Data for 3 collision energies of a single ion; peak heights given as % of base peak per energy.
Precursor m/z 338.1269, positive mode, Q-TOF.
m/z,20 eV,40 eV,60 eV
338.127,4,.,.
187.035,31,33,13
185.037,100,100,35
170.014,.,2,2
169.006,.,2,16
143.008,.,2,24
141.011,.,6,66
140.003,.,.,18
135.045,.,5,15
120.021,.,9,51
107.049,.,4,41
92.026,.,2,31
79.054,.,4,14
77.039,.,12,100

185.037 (C9H10ClO2+) dominates at low energy and 77.039 (C6H5+) at high energy.
Give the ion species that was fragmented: [M+H]+. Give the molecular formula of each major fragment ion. 185.037 C9H10ClO2+, 169.006 C8H6ClO2+, 141.011 C7H6ClO+, 135.045 C8H7O2+, 107.049 C7H7O+, 77.039 C6H5+. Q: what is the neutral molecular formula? C16H20ClN3O3. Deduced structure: COc1cc(CN2CCC(c3nc(C)no3)C2)cc(Cl)c1OC.
